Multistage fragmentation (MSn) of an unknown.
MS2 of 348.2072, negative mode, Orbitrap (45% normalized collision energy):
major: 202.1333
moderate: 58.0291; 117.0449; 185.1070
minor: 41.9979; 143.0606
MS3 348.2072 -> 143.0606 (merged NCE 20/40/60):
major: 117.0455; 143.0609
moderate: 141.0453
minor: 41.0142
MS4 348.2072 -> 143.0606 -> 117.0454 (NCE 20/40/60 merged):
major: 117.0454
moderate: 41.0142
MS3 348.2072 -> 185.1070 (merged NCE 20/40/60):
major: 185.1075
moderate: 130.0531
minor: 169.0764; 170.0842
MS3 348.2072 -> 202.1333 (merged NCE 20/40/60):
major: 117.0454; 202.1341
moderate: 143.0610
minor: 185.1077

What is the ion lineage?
C22H26N3O- -(C13H19NO)-> C9H7N2- -(C2H2)-> C7H5N2-
C22H26N3O- -(C10H13NO)-> C12H13N2-
ADDUCT	[M-H]-
FORMULA	C22H27N3O
SMILES	CC(C)CC(NC(=O)CCCc1ccccc1)c1nc2ccccc2[nH]1
